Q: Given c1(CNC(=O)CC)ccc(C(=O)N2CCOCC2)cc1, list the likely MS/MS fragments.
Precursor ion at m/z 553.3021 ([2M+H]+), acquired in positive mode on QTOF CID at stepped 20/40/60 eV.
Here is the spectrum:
91.054 46 C7H7+
190.086 563 C11H12NO2+
204.101 104 C12H14NO2+
277.155 999 C15H21N2O3+
Ion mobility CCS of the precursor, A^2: 226.2
